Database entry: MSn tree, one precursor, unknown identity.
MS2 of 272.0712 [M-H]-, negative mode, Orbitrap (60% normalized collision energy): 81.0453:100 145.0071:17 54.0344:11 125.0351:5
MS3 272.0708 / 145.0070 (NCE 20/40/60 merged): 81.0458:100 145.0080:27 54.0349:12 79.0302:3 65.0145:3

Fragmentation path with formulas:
C10H14N3O4S-, minus C6H9NO2 gives C4H5N2O2S-
Write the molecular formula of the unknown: C10H15N3O4S
Propose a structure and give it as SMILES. Cn1cc(S(=O)(=O)N(CC(=O)O)CC2CC2)cn1
